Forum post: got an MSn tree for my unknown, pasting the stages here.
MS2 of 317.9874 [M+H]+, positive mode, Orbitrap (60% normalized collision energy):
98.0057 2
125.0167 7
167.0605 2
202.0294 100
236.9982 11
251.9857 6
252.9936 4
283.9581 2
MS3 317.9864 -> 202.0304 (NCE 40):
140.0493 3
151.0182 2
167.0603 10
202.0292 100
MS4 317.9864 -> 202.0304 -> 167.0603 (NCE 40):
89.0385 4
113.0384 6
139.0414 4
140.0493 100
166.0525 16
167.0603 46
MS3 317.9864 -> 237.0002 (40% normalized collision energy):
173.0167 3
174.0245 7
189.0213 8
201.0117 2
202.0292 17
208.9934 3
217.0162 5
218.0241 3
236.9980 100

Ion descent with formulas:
C11H10Cl2N3O2S+ -(ClH3NO2S)-> C11H7ClN2+ -(Cl)-> C11H7N2+
Identify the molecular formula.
C11H9Cl2N3O2S
Translate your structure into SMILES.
NS(=O)(=O)c1cnccc1Nc1ccc(Cl)c(Cl)c1
